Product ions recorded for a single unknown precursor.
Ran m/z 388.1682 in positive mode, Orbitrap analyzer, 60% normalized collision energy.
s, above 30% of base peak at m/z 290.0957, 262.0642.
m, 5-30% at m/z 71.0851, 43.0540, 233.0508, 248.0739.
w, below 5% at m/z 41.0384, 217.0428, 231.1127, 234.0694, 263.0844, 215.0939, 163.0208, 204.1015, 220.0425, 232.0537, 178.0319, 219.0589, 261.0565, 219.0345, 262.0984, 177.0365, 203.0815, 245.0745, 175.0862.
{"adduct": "[M+H]+", "formula": "C20H25N3O3S", "smiles": "CCC(CC)C(=O)Nc1nc(-c2ccc3c(c2)N(CC)C(=O)CO3)c(C)s1"}
